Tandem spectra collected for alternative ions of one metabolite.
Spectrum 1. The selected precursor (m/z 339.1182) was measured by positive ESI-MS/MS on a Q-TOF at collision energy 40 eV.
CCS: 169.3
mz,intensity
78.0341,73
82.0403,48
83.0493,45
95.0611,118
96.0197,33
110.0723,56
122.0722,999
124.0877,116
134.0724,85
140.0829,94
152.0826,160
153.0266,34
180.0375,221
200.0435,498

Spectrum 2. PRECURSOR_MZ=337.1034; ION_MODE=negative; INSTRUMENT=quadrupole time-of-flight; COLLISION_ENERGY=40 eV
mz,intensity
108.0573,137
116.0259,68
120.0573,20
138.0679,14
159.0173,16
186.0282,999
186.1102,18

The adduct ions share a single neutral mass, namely 338.1109 from 339.1182 as [M+H]+; 338.1107 from 337.1034 as [M-H]-.
1. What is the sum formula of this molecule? C14H13F3N6O
2. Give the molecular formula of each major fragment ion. from the [M+H]+ precursor, 200.0435 C8H5F3N3+; 152.0826 C7H10N3O+; 140.0829 C6H10N3O+; 82.0403 C3H4N3+; 78.0341 C5H4N+
3. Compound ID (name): 2-({[(2S,3S)-2-(1H-1,2,4-triazol-5-yl)oxolan-3-yl]methyl}amino)-6-(trifluoromethyl)pyridine-3-carbonitrile
4. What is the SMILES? N#Cc1ccc(C(F)(F)F)nc1NCC1CCOC1c1ncn[nH]1
